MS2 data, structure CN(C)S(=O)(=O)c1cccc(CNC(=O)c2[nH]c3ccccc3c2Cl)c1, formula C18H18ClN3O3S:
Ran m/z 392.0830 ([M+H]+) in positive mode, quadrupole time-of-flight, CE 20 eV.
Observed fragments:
152.0270: 100 / 155.0220: 7 / 178.0063: 12 / 198.0592: 14 [C9H12NO2S+] / 240.0574: 8 / 241.0648: 30 / 242.0623: 7 / 247.0862: 4 [C16H11N2O+] / 248.0946: 6 / 283.0640: 10 [C16H12ClN2O+] / 349.0777: 9 / 392.0842: 83 [C18H19ClN3O3S+]
Ion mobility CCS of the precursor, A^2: 184.9
